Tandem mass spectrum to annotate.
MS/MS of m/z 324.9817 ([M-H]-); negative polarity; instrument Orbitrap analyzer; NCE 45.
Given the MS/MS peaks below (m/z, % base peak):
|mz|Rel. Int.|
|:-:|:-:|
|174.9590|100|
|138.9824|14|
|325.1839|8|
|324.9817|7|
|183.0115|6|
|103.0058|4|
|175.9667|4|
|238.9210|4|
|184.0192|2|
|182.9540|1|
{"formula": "C10H12Cl2N2O4S", "smiles": "O=S(=O)(Nc1cc(O)c(Cl)cc1Cl)N1CCOCC1"}
